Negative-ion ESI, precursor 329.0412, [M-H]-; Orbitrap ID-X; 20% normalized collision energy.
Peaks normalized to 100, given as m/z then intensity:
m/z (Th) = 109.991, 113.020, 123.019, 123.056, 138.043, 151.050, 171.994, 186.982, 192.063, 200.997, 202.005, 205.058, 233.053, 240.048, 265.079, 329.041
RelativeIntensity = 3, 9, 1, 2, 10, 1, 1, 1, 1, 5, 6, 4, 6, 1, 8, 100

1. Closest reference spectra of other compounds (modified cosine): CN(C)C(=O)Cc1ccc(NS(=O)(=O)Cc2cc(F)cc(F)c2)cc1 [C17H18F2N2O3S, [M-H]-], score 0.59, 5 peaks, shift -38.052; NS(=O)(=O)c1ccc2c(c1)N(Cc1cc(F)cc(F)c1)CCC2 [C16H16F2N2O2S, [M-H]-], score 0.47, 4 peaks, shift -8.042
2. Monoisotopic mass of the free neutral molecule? 330.0486
3. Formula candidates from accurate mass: C10H17Cl2FN4OS (+0.2 ppm), C13H12F2N2O4S (-0.3 ppm), C9H19N2O5PS2 (+3.6 ppm), C6H15ClF3N4O4P (+4.0 ppm); 52 CHNOPSFCl formulas within 5 ppm
4. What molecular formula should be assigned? C13H12F2N2O4S
5. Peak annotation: 265.079 C13H11F2N2O2-, 233.053 C12H7F2N2O-, 205.058 C11H7F2N2-, 202.005 C6H6N2O4S-, 200.997 C6H5N2O4S-, 138.043 C6H6N2O2-, 113.020 C6H3F2-
6. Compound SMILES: COC(=O)C1=CN(Cc2cc(F)cc(F)c2)S(=O)(=O)N=C1C
